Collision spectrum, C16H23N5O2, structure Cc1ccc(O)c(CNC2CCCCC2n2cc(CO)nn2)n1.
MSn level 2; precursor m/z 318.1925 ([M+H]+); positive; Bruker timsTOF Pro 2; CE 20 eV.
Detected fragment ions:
98.0974 <23> [C6H12N+] 122.0608 <15> [C7H8NO+] 139.0870 <2> [C7H11N2O+] 151.1240 <4> [C9H15N2+] 197.1402 <68> [C9H17N4O+] 219.1501 <100> [C13H19N2O+] 272.1763 <4> 318.1930 <34> [C16H24N5O2+]
Ion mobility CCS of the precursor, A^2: 171.8
